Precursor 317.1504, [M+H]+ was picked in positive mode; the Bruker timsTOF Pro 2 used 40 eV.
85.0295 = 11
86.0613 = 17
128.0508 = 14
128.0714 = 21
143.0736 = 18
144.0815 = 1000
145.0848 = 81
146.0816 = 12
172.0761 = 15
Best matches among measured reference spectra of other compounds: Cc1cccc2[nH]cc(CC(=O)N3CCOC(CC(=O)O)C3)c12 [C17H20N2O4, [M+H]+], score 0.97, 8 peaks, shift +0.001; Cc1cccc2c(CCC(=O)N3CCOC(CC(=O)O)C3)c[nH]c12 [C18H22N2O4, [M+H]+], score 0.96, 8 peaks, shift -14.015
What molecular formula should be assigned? C17H20N2O4
What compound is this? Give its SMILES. Cn1cc(CC(=O)N2CCOC(CC(=O)O)C2)c2ccccc21
